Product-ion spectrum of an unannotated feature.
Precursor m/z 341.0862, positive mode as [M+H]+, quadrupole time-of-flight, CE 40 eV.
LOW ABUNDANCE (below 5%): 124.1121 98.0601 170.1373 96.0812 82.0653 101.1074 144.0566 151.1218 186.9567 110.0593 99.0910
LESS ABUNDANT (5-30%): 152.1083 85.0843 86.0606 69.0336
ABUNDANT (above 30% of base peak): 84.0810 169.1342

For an [M+H]+ ion, the uncharged species has mass 341.0862 - 1.0073 = 340.0789 Da.
Allowing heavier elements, C15H21BrN2O2 fits at +0.8 ppm (RDBE 6).
Observed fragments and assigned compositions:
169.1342 C9H17N2O+, loss of C6H5BrO
152.1083 C9H14NO+, loss of C6H8BrNO
86.0606 C4H8NO+, loss of C11H14BrNO
84.0810 C5H10N+, loss of C10H12BrNO2; tetrahydropyridinium (piperidine type)
69.0336 C4H5O+, loss of C11H17BrN2O
Rough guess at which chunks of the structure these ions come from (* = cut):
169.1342 *CCCC(=O)N1CCCC(N)C1
152.1083 *CCCC(=O)N1CCCC(*)C1
69.0336 *CCCC(*)=O
Spectrum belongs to 1-(3-aminopiperidin-1-yl)-4-(2-bromophenoxy)butan-1-one (C15H21BrN2O2); structure given as NC1CCCN(C(=O)CCCOc2ccccc2Br)C1.
